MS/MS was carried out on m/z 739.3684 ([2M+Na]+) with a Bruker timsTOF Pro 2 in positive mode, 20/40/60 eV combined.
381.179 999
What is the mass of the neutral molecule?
358.1893
Which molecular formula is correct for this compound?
C20H26N2O4
Fragment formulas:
381.179 C20H26N2NaO4+
